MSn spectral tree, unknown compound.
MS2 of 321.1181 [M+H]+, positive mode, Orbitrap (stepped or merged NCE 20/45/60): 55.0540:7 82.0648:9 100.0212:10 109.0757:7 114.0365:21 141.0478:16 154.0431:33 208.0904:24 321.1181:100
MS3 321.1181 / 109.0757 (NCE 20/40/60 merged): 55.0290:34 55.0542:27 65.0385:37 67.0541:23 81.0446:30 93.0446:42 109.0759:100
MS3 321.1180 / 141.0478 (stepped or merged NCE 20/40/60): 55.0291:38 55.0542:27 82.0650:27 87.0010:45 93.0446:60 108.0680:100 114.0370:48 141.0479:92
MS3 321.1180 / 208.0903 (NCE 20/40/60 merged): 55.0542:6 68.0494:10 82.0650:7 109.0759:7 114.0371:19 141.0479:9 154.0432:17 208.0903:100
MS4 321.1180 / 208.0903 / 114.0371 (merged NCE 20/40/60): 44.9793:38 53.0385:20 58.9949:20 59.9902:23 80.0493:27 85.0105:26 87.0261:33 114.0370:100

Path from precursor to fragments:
C15H18FN4OS+, minus C5H4FNO gives C10H14N3S+
Formula: C15H17FN4OS
Smiles: Fc1ccc(OCC2CCN(c3nc(C4CC4)ns3)C2)nc1
